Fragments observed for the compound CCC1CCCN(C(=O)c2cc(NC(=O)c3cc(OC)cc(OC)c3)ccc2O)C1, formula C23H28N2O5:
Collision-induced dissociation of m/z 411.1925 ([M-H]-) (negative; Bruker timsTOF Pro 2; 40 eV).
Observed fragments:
BIG PEAKS (above 30% of base peak): 270.076 411.194 | MID-SIZE PEAKS (5-30%): 257.061 271.085 | SMALL PEAKS (below 5%): 185.024 299.074
CCS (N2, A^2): 213.8
